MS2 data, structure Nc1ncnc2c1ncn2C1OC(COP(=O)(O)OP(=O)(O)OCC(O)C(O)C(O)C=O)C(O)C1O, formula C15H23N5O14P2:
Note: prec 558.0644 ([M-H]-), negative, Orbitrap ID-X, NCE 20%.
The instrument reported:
INTENSE, over 30%	346.054, 558.062
MODERATE, 5 to 30%	211.001
FAINT, up to 5%	96.969, 408.010
